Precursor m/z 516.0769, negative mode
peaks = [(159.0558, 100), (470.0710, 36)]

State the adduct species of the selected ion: [M+HCOO]-
State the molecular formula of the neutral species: C22H22BrN3O4
Assign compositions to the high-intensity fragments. 470.0710 C22H21BrN3O4-; 159.0558 C9H7N2O-
Please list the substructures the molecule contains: amide, benzene ring, pyrimidine, aryl bromide
Enter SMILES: Cc1cccc2c(=O)n(CCC(=O)NC(C)c3cc4c(cc3Br)OCCO4)cnc12
Instrument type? Bruker timsTOF Pro 2
CE: 20/40/60 eV combined
CCS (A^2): 214.1
